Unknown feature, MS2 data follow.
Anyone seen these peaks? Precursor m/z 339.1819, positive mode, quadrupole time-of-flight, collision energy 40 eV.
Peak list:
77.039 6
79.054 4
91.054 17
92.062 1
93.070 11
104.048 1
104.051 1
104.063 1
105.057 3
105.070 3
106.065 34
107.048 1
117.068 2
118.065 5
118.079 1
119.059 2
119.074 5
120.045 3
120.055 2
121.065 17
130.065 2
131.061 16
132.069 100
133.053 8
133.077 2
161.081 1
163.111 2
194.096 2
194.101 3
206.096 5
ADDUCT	[M+H]+
PRECURSOR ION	C19H23N4O2+
FORMULA	C19H22N4O2
RDBE	11
SMILES	CC(C)OCc1ccc(CNC(=O)Cn2nnc3ccccc32)cc1
